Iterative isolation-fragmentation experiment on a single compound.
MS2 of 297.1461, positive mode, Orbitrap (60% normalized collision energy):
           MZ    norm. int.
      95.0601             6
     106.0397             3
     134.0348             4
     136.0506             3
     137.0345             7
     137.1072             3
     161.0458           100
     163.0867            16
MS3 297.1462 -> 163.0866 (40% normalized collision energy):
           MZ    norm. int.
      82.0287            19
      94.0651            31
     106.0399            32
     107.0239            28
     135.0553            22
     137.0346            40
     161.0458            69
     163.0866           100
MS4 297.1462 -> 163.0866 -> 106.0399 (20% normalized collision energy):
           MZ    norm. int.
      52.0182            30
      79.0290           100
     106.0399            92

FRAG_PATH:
C15H17N6O+ -(C6H6N4)-> C9H11N2O+
{"adduct": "[M+H]+", "formula": "C15H16N6O", "smiles": "Cn1nc2c(c1C(=O)Nc1ccc3ncnn3c1)CCCC2"}
